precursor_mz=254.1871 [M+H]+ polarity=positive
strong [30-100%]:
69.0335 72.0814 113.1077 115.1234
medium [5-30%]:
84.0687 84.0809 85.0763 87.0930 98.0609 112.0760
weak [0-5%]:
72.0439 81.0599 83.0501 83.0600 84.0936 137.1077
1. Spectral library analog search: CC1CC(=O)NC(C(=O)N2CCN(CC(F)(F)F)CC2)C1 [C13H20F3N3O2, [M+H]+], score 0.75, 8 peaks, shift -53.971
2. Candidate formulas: C10H24FN3O3 (-1.4 ppm), C13H23N3O2 (+3.1 ppm), C8H24ClN7 (+6.5 ppm)
3. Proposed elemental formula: C13H23N3O2
4. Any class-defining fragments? 84.0809 = tetrahydropyridinium (piperidine type)
5. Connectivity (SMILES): CCN1CCN(C(=O)C2CC(C)CC(=O)N2)CC1
6. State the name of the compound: (4S,6S)-6-(4-ethylpiperazine-1-carbonyl)-4-methylpiperidin-2-one
7. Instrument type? Bruker timsTOF Pro 2
8. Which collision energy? 60 eV
9. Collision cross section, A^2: 157.9
